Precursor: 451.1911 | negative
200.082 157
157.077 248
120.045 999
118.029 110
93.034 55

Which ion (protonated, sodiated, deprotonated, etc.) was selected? [M+Cl]-. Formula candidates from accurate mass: C25H28N4O2 (+1.1 ppm), C19H34Cl2N6 (-1.2 ppm), C15H37N4O5PS (-1.3 ppm); 48 CHNOPSFCl formulas within 5 ppm. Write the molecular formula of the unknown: C25H28N4O2. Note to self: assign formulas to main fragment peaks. 200.082 C11H10N3O-, 157.077 C10H9N2-, 120.045 C7H6NO-. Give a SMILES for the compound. O1c2ccccc2C(NC(=O)c2nc(-c3ccccc3)[nH]c2C)CC12CCN(C)CC2. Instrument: Orbitrap ID-X. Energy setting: NCE 60.
